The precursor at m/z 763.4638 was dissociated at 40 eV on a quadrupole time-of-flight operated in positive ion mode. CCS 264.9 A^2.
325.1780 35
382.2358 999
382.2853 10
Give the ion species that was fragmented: [2M+H]+
Exact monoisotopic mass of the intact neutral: 381.2277
Empirical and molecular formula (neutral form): C20H27N7O
Precursor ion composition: C40H55N14O2+
Translate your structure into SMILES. CN1CCN(c2cc(C(=O)N3CCCC(c4ccnc(N)n4)C3)ccn2)CC1
Can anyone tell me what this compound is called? 4-{1-[2-(4-methylpiperazin-1-yl)pyridine-4-carbonyl]piperidin-3-yl}pyrimidin-2-amine
